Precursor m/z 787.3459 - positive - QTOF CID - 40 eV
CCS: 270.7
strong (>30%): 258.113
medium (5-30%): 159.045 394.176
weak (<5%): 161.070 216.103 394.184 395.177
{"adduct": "[2M+H]+", "formula": "C22H23N3O4", "smiles": "CCN(CCC(=O)Nc1ccc(C(N)=O)cc1)C(=O)C1=Cc2ccccc2OC1"}
